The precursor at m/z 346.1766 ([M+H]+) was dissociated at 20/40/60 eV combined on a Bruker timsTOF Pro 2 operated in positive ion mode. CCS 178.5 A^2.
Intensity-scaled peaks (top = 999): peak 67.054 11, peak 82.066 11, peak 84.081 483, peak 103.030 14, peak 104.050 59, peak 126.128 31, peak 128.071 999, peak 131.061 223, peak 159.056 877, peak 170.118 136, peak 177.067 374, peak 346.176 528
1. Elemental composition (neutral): C18H23N3O4
2. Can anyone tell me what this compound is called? propan-2-yl 4-{5-methylimidazo[1,2-a]pyridine-2-carbonyloxy}piperidine-1-carboxylate
3. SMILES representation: Cc1cccc2nc(C(=O)OC3CCN(C(=O)OC(C)C)CC3)cn12
